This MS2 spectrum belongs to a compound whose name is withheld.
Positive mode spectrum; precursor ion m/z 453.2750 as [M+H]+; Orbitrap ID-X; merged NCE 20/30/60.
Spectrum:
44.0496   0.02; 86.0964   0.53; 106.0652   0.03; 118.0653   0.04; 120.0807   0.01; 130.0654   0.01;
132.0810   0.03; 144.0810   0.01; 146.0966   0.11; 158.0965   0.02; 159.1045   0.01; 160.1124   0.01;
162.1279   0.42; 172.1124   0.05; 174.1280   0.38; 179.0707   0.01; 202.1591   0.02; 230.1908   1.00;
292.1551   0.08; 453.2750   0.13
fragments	230.1908 C16H24N+; 174.1280 C12H16N+; 162.1279 C11H16N+; 146.0966 C10H12N+; 86.0964 C5H12N+
formula	C27H36N2O4
rdbe	11
class	Piperidines / Phenylpiperidines
smiles	CCOc1cc(CC(=O)NC(CC(C)C)c2ccccc2N2CCCCC2)ccc1C(=O)O
name	Repaglinide
reported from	Salvia regla
